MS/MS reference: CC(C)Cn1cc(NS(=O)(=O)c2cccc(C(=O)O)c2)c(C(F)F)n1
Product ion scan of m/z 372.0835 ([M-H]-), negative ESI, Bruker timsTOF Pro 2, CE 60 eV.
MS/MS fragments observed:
mz,intensity
94.0664,24
105.0334,400
106.0408,22
107.0146,45
121.0303,32
141.0017,35
141.0467,29
153.0704,35
166.0402,41
167.0480,77
168.0942,999
205.0107,22
CCS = 182.4
